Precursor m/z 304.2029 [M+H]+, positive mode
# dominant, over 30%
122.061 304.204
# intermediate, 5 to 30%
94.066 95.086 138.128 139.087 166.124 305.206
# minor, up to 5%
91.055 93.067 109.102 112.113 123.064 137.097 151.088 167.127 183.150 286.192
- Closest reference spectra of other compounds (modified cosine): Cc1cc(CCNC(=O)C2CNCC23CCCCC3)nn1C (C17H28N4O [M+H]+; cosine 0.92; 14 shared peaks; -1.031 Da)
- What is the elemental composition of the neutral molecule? C17H25N3O2
- Can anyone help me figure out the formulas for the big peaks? 166.124 C10H16NO+; 139.087 C7H11N2O+; 138.128 C9H16N+; 122.061 C7H8NO+; 94.066 C6H8N+
- Deduced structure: C(NC(=O)C1CNCC12CCCCC2)c1cc(C)c[nH]c1=O
- Name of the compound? N-[(5-methyl-2-oxo-1,2-dihydropyridin-3-yl)methyl]-2-azaspiro[4.5]decane-4-carboxamide
- Which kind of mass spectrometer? Bruker timsTOF Pro 2
- Energy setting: stepped 20/40/60 eV
- Collision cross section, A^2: 177.2
